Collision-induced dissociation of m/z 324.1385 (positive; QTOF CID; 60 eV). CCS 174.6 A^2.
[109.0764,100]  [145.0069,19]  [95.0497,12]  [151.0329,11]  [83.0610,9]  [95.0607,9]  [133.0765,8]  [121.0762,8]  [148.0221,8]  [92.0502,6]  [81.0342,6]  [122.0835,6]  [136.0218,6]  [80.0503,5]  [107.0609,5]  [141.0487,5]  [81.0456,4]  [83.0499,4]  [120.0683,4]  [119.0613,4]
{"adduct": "[M+H]+", "formula": "C15H21N3O3S", "smiles": "Cn1cc(S(=O)(=O)NCCc2ccco2)c(C2CCCC2)n1"}
